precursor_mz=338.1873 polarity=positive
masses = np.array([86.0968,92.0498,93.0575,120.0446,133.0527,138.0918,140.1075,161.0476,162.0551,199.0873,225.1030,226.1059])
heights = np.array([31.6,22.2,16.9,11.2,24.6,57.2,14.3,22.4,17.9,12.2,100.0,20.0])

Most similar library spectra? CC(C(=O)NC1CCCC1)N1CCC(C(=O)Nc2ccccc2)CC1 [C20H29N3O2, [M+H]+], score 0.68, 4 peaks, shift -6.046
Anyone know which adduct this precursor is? [M+H]+
Formula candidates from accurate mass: C14H29Cl2N5 (+0.1 ppm), C20H23N3O2 (+3.0 ppm), C10H27N9S2 (-9.1 ppm); 29 CHNOPSFCl formulas within 10 ppm
Elemental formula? C20H23N3O2
Exercise: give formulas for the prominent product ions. 225.1030 C14H13N2O+, 161.0476 C9H7NO2+, 138.0918 C8H12NO+, 133.0527 C8H7NO+, 86.0968 C5H12N+
Translate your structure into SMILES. O=C(C1CN(Cc2ccccn2)c2ccccc2O1)N1CCCCC1
Instrument: Bruker timsTOF Pro 2
Which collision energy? 40 eV
CCS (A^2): 176.3
